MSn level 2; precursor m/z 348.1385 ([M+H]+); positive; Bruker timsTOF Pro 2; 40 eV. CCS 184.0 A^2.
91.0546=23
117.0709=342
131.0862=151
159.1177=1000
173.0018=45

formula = C17H21N3O3S
smiles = CC(NC(=O)CS(=O)(=O)c1ncc[nH]1)c1ccc2c(c1)CCCC2
